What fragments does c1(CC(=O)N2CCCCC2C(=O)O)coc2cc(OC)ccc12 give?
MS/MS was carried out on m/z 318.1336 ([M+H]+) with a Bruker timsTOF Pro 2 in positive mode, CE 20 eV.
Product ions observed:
84.0814 19 C5H10N+
128.0704 4 C6H10NO2+
130.0868 100 C6H12NO2+
161.0604 28 C10H9O2+
272.1287 39 C16H18NO3+
300.1230 3 C17H18NO4+
318.1349 32 C17H20NO5+
CCS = 174.3
